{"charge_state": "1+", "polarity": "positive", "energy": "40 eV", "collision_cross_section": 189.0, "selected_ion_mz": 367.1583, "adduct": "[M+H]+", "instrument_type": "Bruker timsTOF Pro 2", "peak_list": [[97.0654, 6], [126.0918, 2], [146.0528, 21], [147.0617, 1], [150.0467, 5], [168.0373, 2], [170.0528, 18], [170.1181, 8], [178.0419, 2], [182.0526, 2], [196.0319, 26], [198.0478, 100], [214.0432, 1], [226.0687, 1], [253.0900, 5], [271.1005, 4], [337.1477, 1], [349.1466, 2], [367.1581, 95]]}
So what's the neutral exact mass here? 366.1503. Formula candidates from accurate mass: C17H20F2N4O3 (+1.8 ppm), C18H27N2O2PS (-5.6 ppm), C15H22N6O3S (+9.9 ppm); 84 CHNOPSFCl formulas within 10 ppm. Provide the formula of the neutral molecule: C17H20F2N4O3. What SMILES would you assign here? CC1CN(C(=O)c2ccc3nnc(C(F)F)n3c2)CC2(CCOCC2)O1. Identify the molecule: 4-[3-(difluoromethyl)-[1,2,4]triazolo[4,3-a]pyridine-6-carbonyl]-2-methyl-1,9-dioxa-4-azaspiro[5.5]undecane.
